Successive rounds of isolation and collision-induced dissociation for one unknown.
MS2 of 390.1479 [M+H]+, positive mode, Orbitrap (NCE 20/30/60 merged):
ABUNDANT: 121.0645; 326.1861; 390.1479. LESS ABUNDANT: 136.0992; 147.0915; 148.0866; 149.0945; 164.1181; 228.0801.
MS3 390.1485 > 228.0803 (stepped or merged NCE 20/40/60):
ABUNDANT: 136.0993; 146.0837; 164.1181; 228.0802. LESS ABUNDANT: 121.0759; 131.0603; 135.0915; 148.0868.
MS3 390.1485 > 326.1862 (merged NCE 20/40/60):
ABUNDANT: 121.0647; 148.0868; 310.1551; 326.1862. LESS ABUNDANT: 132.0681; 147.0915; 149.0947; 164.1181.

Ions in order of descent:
C19H24N3O4S+ -(C10H10O2)-> C9H14N3O2S+
C19H24N3O4S+ -(O2S)-> C19H24N3O2+
Molecular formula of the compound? C19H23N3O4S. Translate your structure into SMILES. COc1ccc(CCC(=O)Nc2cc3c(cc2C)N(C)S(=O)(=O)N3C)cc1.
